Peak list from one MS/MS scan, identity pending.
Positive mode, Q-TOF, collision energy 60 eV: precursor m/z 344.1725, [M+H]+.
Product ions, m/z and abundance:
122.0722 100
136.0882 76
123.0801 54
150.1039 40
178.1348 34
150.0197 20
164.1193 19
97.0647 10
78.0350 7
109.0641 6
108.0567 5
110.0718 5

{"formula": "C17H21N5O3", "groups": "amide; nitro; benzene ring", "name": "2-nitro-N-(3-{5H,6H,7H,8H,9H-[1,2,4]triazolo[4,3-a]azepin-3-yl}propyl)benzamide", "smiles": "O=C(NCCCc1nnc2n1CCCCC2)c1ccccc1[N+](=O)[O-]"}
